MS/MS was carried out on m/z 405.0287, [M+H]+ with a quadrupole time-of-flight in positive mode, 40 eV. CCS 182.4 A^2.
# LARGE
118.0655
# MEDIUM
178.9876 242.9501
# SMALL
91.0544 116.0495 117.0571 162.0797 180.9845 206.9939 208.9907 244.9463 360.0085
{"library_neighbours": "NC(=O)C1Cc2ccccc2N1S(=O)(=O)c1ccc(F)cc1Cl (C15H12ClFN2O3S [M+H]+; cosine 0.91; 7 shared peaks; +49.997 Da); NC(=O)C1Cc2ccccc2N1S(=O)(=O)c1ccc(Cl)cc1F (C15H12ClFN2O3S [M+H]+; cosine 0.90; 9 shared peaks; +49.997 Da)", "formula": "C16H12ClF3N2O3S", "fragments": "242.9501 C7H3ClF3O2S+; 178.9876 C7H3ClF3+; 118.0655 C8H8N+", "smiles": "O=S(=O)(c1ccc(Cl)c(C(F)(F)F)c1)N1c2ccccc2CC1C(N)=O"}
